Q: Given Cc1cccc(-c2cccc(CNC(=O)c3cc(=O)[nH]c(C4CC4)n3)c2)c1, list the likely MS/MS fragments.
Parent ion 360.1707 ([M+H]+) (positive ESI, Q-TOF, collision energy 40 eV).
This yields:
165.070; 0.15 = C13H9+
166.078; 0.25 = C13H10+
179.086; 0.02 = C14H11+
181.102; 1.00 = C14H13+
